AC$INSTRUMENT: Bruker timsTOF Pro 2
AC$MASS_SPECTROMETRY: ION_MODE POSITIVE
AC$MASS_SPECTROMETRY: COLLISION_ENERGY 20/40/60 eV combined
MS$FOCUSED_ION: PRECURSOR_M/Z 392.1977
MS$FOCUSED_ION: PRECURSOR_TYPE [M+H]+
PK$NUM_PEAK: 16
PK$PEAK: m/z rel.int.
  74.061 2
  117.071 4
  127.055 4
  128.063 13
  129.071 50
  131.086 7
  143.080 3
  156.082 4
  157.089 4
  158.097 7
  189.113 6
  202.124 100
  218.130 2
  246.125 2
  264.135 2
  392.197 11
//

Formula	C23H25N3O3
Groups	tertiary amine; benzene ring; morpholine
Smiles	CCOc1ccc(-c2noc(CN3CCOC4(CCc5ccccc54)C3)n2)cc1
